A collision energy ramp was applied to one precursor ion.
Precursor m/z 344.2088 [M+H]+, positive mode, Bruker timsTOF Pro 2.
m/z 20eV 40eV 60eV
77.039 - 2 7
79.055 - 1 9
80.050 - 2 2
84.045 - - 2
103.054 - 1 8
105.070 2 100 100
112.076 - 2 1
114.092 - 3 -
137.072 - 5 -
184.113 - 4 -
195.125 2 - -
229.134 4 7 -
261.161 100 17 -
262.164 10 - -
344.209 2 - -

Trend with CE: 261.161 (C15H21N2O2+) dominant early, 105.070 (C8H9+) dominant late.
Interpreted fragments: 261.161 C15H21N2O2+; 105.070 C8H9+. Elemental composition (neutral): C18H25N5O2. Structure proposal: COC1CC(c2nncn2C)N(CC(=O)NCc2cccc(C)c2)C1. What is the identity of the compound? 2-[(2S,4R)-4-methoxy-2-(4-methyl-4H-1,2,4-triazol-3-yl)pyrrolidin-1-yl]-N-[(3-methylphenyl)methyl]acetamide.
